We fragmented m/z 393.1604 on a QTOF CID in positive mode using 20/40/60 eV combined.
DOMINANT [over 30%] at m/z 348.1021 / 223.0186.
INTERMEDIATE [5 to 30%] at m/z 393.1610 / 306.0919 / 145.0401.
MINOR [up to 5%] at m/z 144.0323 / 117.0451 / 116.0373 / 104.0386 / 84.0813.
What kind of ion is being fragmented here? [M+H]+. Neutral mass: 392.1518. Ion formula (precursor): C18H25N4O4S+. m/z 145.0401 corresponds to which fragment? C8H5N2O+. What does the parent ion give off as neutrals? C2H7N (dimethylamine or ethylamine) to 348.1021. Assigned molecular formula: C18H24N4O4S. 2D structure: CCNC(=O)CC1CCCCN1C(=O)c1nc(S(C)(=O)=O)n2ccccc12.
